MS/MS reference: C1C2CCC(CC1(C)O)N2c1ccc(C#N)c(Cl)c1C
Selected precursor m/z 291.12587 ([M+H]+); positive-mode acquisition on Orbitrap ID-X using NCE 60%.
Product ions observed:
MEDIUM, 5-30%:
67.05415 91.05415 107.08547 233.08442
STRONG, >30%:
43.01787 79.05412 81.06979 142.05261 167.03726 177.02164 179.03728 193.05292
